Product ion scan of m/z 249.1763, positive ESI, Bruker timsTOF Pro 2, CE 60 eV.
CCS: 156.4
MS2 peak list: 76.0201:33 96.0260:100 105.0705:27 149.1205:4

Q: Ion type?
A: [M+H-H2O]+
Q: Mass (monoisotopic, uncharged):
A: 266.1794
Q: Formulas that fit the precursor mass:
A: C15H23FN2O (+0.6 ppm), C17H27Cl (-2.0 ppm), C12H24F2N2O2 (-3.7 ppm), C14H28ClFO (-6.3 ppm), C15H26N2S (-7.8 ppm); 9 CHNOPSFCl formulas within 10 ppm
Q: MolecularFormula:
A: C15H23FN2O
Q: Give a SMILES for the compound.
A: CC(NCC1(C(O)C(C)C)CC1)c1cncc(F)c1
Q: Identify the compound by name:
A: 1-[1-({[1-(5-fluoropyridin-3-yl)ethyl]amino}methyl)cyclopropyl]-2-methylpropan-1-ol
